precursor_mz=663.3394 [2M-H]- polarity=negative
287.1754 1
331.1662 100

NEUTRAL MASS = 332.1736
FORMULA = C18H24N2O4
FRAGMENTS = 331.1662 C18H23N2O4-
SMILES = Cc1cc(C)c(C(=O)O)cc1NC(=O)C1CC(=O)N(CC(C)C)C1
INSTRUMENT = Bruker timsTOF Pro 2
COLLISION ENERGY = 20 eV
CCS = 259.7
